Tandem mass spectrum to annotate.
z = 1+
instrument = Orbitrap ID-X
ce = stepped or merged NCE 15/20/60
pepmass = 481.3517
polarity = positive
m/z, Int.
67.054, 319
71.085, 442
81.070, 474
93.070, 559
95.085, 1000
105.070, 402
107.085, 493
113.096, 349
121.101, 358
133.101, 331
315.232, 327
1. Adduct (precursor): [M+H]+
2. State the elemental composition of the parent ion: C28H49O6+
3. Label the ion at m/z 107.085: C8H11+
4. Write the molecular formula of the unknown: C28H48O6
5. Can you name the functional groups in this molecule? lactone; alcohol
6. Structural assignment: CC(C)C(C)C(O)C(O)C(C)C1CCC2C3COC(=O)C4CC(O)C(O)CC4(C)C3CCC12C
7. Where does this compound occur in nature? Vicia faba, Catharanthus roseus, Arabidopsis thaliana, Fagopyrum esculentum and others
